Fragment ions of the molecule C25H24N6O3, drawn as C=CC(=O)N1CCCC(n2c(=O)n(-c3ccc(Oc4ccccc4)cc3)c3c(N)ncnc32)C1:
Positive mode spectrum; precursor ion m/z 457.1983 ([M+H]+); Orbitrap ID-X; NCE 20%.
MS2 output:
457.1976 72 C25H25N6O3+
320.1141 11 C17H14N5O2+
138.0909 100 C8H12NO+
84.0803 7 C5H10N+
